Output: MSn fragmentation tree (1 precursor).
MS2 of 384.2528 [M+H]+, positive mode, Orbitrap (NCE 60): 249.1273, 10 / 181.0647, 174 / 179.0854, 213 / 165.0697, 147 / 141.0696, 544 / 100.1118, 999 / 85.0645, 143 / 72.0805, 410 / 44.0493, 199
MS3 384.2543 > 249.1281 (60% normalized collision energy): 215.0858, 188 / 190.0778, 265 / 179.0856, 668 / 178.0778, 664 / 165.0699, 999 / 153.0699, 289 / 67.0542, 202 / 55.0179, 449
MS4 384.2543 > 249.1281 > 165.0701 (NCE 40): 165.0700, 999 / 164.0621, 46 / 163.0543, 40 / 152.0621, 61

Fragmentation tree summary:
C24H34NO3+ -(C6H17NO2)-> C18H17O+ -(C5H8O)-> C13H9+
1. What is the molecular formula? C24H33NO3
2. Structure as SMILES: CCN(CC)CCOC(=O)C(Cc1cccc2ccccc12)CC1CCCO1
3. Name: nafronyl
